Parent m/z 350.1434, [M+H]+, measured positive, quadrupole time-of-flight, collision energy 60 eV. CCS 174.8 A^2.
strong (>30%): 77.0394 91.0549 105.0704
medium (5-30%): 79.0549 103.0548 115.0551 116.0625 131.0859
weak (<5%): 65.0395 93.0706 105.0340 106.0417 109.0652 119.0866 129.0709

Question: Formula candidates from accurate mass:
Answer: C8H19ClF3N9O (+2.3 ppm), C18H23NO4S (+3.9 ppm), C13H21F2N5O2S (-6.5 ppm), C13H23F4NO3S (+7.6 ppm); 63 CHNOPSFCl formulas within 10 ppm
Question: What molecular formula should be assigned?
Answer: C18H23NO4S
Question: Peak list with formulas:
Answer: 131.0859 C10H11+, 116.0625 C9H8+, 115.0551 C9H7+, 105.0704 C8H9+, 103.0548 C8H7+, 91.0549 C7H7+, 79.0549 C6H7+, 77.0394 C6H5+
Question: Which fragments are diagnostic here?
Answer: 91.0549 = benzyl/tropylium; 77.0394 = phenyl
Question: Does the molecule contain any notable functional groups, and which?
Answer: alcohol; methoxy; sulfonamide; benzene ring
Question: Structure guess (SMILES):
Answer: COc1ccc(C)cc1S(=O)(=O)NC(CO)Cc1ccccc1C
